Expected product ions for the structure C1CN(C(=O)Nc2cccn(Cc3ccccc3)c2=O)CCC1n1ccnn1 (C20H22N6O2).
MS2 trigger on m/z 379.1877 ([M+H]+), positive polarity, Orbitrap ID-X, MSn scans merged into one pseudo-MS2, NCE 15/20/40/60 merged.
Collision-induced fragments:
| mass/charge | Rel. Int. (%) | label |
| ----- | ----- | ----- |
| 42.034 | 6 | C2H4N+ |
| 55.054 | 35 | C4H7+ |
| 56.049 | 24 | C3H6N+ |
| 65.039 | 11 | C5H5+ |
| 84.081 | 88 | C5H10N+ |
| 91.054 | 78 | C7H7+ |
| 153.114 | 100 | C7H13N4+ |
| 227.082 | 30 | C13H11N2O2+ |
